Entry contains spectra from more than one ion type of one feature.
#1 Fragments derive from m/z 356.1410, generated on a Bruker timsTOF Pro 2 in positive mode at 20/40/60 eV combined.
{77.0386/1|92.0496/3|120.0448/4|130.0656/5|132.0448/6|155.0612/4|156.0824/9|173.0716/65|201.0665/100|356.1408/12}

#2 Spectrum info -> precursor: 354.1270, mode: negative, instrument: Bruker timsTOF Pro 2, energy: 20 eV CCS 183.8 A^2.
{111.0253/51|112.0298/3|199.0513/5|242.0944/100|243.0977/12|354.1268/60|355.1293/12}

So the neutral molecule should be 355.1337 from 356.1410 as [M+H]+, 355.1343 from 354.1270 as [M-H]-.
{"formula": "C19H18FN3O3", "fragments": "from the [M-H]- precursor, 199.0513 C11H7N2O2-, 111.0253 C6H4FO-", "smiles": "O=C(CCc1nc2ccccc2c(=O)[nH]1)NCCOc1ccccc1F", "name": "N-[2-(2-fluorophenoxy)ethyl]-3-(4-oxo-3,4-dihydroquinazolin-2-yl)propanamide"}
